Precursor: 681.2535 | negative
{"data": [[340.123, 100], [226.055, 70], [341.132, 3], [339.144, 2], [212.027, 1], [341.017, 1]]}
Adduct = [2M-H]-
Neutral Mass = 341.1297
Formula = C16H23NO5S
Fragments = 340.123 C16H22NO5S-, 226.055 C10H12NO3S-
Smiles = CC(C)C(CNS(=O)(=O)c1ccc2c(c1)CC(C)(C)O2)C(=O)O
Instrument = Bruker timsTOF Pro 2
Collision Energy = 20/40/60 eV combined
Ccs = 248.8
